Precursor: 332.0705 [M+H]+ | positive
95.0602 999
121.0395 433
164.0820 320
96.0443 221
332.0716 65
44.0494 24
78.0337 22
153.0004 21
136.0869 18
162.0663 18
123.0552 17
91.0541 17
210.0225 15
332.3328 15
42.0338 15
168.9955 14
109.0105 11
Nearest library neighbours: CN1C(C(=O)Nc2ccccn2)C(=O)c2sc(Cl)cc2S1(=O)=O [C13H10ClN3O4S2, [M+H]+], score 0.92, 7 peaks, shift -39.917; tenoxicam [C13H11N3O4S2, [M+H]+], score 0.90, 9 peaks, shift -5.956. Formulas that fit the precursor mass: C15H19ClFNS2 (+0.2 ppm), C15H13N3O4S (+1.7 ppm), C13H15FNO6P (+3.4 ppm), C18H9F4NO (+3.6 ppm); 42 CHNOPSFCl formulas within 5 ppm. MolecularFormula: C15H13N3O4S. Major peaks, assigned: 164.0820 C8H10N3O+; 121.0395 C6H5N2O+; 95.0602 C5H7N2+. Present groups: amide; sulfonamide; benzene ring; pyridine. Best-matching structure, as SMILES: CN1C(C(=O)Nc2ccccn2)=C(O)c2ccccc2S1(=O)=O. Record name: piroxicam. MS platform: Orbitrap ID-X. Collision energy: NCE 20/30/60 merged.
